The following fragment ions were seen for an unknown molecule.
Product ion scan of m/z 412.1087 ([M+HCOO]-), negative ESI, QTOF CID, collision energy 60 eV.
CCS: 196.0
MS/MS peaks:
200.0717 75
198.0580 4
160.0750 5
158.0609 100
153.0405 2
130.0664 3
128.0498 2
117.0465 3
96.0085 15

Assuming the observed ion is [M+HCOO]-, M is 412.1087 - 44.9982 = 367.1105 Da.
Searched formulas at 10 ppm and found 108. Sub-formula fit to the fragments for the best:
C16H11F2N9 -0.1 ppm, 100%
C18H17N5O2S +0.5 ppm, 100%
C18H14F5N3 -0.8 ppm, 100%
C18H17N5O2S or C16H11F2N9? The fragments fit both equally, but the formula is C18H17N5O2S (+0.5 ppm, RDBE 13).
The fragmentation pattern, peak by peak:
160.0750 C10H10NO-, loss of C9H8N4O3S
158.0609 C10H8NO-, loss of C9H10N4O3S
96.0085 C4H2NO2-, loss of C15H16N4O2S
We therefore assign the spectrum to NC(=O)C1Cc2ccccc2CN1C(=O)c1cn(Cc2cccs2)nn1, a compound of formula C18H17N5O2S.
